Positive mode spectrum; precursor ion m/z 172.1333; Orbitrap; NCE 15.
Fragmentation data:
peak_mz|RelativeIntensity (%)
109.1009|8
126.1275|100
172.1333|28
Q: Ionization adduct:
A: [M+H]+
Q: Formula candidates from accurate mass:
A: C9H17NO2 (+0.6 ppm)
Q: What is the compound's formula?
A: C9H17NO2
Q: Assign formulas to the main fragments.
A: 126.1275 C8H16N+, 109.1009 C8H13+
Q: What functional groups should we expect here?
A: carboxylic acid; primary amine
Q: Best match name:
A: 2-amino-2-(3-methylcyclohexyl)acetic Acid
Q: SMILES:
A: CC1CCCC(C(N)C(=O)O)C1
